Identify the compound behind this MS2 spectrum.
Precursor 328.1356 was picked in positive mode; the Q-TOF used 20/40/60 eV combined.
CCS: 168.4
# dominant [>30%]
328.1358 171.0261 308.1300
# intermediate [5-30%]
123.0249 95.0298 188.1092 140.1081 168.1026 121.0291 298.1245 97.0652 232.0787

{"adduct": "[M+H]+", "neutral_mass": "327.1282", "precursor_ion": "C16H20F2NO4+", "fragments": "308.1300 C16H19FNO4+, 298.1245 C15H18F2NO3+, 232.0787 C10H12F2NO3+, 171.0261 C8H5F2O2+, 140.1081 C8H14NO+, 97.0652 C6H9O+", "neutral_losses": "FH (hydrogen fluoride) to 308.1300; CH2O (formaldehyde) to 298.1245", "formula": "C16H19F2NO4", "rdbe": "7", "groups": "amide; benzene ring; morpholine", "smiles": "C(F)(F)Oc1ccccc1C(=O)N1CCOC2(CCOCC2)C1"}
